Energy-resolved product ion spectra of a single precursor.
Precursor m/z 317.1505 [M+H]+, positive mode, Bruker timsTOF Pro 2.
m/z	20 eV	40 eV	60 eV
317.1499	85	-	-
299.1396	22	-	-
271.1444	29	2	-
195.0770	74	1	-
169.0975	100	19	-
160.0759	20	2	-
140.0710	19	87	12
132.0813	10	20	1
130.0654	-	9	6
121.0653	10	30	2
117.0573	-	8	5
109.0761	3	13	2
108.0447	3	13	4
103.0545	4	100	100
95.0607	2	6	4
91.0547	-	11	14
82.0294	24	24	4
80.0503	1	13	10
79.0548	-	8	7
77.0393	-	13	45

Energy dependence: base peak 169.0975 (C8H13N2O2+) at low CE -> 103.0545 (C8H7+) at high CE.
Composition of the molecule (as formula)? C17H20N2O4. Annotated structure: COCc1cc(C2CN(C(=O)C(O)Cc3ccccc3)C2)no1.
